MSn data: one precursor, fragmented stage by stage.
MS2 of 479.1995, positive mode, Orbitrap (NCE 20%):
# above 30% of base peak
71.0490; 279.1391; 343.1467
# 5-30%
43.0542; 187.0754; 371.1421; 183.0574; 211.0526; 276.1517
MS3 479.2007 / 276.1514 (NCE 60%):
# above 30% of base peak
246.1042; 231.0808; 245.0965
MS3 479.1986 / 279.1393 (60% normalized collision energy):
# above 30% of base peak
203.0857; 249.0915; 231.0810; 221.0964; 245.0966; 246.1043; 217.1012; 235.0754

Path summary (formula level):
C26H33ClFO5+, minus C10H13ClO2 gives C16H20FO3+
1. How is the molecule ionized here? [M+H]+
2. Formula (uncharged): C26H32ClFO5
3. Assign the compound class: Lipids and lipid-like molecules > Steroids and steroid derivatives > Pregnane steroids
4. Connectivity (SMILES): CCCC(=O)OC1(C(=O)CCl)C(C)CC2C3CCC4=CC(=O)C=CC4(C)C3(F)C(=O)CC21C
5. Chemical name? clobetasone butyrate
